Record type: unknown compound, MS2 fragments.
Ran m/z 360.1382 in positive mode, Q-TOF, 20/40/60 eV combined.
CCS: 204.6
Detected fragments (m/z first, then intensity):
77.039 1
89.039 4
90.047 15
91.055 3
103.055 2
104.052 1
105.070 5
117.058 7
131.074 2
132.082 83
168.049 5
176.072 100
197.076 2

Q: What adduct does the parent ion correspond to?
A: [M+H]+
Q: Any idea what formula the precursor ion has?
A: C18H22N3O3S+
Q: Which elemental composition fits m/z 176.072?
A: C10H10NO2+
Q: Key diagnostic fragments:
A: 91.055 = benzyl/tropylium
Q: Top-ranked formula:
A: C18H21N3O3S
Q: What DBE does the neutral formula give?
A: 10
Q: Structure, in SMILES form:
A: CC(C)Cc1nc(C(=O)NCc2ccc(N3CCOC3=O)cc2)cs1
